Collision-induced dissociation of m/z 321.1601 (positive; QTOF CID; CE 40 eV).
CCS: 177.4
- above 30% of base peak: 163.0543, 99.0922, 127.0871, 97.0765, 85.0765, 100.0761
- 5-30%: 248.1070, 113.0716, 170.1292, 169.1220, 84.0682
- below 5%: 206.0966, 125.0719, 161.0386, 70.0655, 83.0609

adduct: [M+H]+
neutral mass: 320.1518
precursor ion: C12H25N4O4S+
fragments: 163.0543 C5H11N2O2S+, 127.0871 C6H11N2O+, 99.0922 C5H11N2+
formula: C12H24N4O4S
rdbe: 3
groups: amide; tertiary amine; sulfonamide; piperazine; morpholine
smiles: CCNC(=O)CN1CCN(S(=O)(=O)N2CCOCC2)CC1
